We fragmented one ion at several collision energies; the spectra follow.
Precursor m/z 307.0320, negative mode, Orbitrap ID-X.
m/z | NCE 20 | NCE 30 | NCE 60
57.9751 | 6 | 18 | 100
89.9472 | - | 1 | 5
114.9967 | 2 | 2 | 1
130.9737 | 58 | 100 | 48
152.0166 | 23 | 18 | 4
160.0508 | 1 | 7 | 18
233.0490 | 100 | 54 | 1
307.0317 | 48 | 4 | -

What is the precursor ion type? [M-H]-
Main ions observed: 152.0166 C7H6NOS-; 130.9737 C3H3N2S2-; 57.9751 CNS-
Proposed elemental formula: C12H12N4O2S2
Deduced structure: c1(C)oc(NC(=O)CSc2nnc(C)s2)c(C#N)c1C
Compound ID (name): N-(3-cyano-4,5-dimethyl-2-furyl)-2-[(5-methyl-1,3,4-thiadiazol-2-yl)sulfanyl]acetamide
